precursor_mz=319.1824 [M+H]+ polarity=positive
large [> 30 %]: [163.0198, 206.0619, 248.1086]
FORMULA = C18H23FN2O2
PRECURSOR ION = C18H24FN2O2+
FRAGMENTS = 248.1086 C14H15FNO2+; 206.0619 C11H9FNO2+; 163.0198 C9H4FO2+
NEUTRAL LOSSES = C4H9N (pyrrolidine) to 248.1086
GROUPS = amide, tertiary amine, benzene ring, pyrrolidine, furan, aryl fluoride
SMILES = CCCN(CCN1CCCC1)C(=O)c1cc2cccc(F)c2o1
INSTRUMENT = Bruker timsTOF Pro 2
COLLISION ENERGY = 40 eV
CCS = 177.4
